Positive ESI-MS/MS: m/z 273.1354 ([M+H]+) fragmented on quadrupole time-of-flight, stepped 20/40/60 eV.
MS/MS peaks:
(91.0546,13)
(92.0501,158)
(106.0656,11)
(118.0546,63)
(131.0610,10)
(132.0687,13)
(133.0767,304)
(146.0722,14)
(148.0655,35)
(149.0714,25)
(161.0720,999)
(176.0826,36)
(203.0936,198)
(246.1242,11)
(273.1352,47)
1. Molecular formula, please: C14H16N4O2
2. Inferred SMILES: CCCc1nc(Cn2c(=O)n(C)c3ccccc32)no1
